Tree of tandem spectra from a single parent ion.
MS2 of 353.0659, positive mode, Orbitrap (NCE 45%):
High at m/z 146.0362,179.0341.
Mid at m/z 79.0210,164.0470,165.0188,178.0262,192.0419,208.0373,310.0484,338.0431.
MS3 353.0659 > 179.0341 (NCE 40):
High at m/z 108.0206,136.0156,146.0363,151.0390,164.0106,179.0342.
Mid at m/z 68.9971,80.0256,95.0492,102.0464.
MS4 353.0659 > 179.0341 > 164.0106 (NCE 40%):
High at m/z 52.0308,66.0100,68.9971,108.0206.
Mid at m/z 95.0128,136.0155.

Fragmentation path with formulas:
C19H13O7+ -(C10H6O3)-> C9H7O4+ -(CH3)-> C8H4O4+
Which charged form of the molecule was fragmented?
[M+H]+
What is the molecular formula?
C19H12O7
Biosynthetic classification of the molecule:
Shikimates and Phenylpropanoids > Coumarins > Simple coumarins
Candidate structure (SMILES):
COc1cc2cc(Oc3ccc4ccc(=O)oc4c3)c(=O)oc2cc1O
Which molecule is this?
Daphnoretin
